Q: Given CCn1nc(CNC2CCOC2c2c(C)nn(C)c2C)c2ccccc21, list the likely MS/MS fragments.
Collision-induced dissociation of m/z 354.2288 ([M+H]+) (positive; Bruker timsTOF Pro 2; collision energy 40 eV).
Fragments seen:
m/z Int.
123.0927 22
131.0611 46
151.0874 10
159.0925 100
179.1185 6
Collision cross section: 181.8
